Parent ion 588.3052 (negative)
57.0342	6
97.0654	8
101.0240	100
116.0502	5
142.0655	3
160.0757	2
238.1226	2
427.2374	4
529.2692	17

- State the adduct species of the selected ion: [M-H]-
- Formula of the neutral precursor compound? C34H43N3O6
- Structure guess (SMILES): CC(=O)NC1CC(=O)C23C(=O)NC(Cc4c[nH]c5ccccc45)C2C(C)=C(C)C(O)C3C=CCC(C)C=C(C)C(O)C1O
- MS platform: Orbitrap ID-X
- Energy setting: stepped or merged NCE 15/20/60
